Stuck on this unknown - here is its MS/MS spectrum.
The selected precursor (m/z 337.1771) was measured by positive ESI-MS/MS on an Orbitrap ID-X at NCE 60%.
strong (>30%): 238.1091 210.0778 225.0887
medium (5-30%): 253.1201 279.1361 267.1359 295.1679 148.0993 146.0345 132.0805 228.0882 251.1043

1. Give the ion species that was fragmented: [M+H]+
2. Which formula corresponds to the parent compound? C18H20N6O
3. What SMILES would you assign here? CCn1cnc2c(Nc3ccc(N(C(C)=O)C4CC4)cc3)ncnc21
